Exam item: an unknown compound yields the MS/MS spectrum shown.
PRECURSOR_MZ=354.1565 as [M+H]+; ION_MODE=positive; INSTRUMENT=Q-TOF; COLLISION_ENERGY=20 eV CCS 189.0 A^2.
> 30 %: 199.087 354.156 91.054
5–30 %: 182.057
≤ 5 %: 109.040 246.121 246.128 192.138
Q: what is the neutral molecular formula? C18H19N5O3. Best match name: 7-(1-benzyl-5-methyl-1H-pyrazole-4-carbonyl)-1,3,7-triazaspiro[4.4]nonane-2,4-dione. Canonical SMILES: Cc1c(C(=O)N2CCC3(C2)NC(=O)NC3=O)cnn1Cc1ccccc1.
